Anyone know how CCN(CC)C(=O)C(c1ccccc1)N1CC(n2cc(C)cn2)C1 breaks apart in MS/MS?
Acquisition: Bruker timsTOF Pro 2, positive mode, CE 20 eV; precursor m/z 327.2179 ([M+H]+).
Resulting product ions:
m/z 104.049 / 2 [C7H6N+], 144.081 / 57 [C10H10N+], 162.128 / 13 [C11H16N+], 226.134 / 100 [C14H16N3+], 245.165 / 7 [C15H21N2O+], 327.218 / 91 [C19H27N4O+].
CCS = 180.5
